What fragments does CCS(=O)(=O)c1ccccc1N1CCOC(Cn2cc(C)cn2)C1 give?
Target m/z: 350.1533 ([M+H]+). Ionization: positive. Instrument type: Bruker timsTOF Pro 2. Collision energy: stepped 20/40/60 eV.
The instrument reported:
WEAK, up to 5%: 95.061 144.082 145.089 157.089
MEDIUM, 5 to 30%: 121.077 124.022 139.087
STRONG, over 30%: 350.155
CCS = 176.3
